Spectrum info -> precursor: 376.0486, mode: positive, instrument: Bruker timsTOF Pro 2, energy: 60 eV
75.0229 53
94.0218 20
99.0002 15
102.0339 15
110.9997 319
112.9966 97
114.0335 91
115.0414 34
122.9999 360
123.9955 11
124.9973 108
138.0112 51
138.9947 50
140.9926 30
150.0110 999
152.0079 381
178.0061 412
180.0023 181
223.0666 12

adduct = [M+H]+
formula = C17H11ClFN3O4
precursor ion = C17H12ClFN3O4+
fragments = 150.0110 C8H5ClN+, 110.9997 C6H4Cl+, 75.0229 C6H3+
smiles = Cc1onc(-c2ccccc2Cl)c1C(=O)Nc1cc([N+](=O)[O-])ccc1F
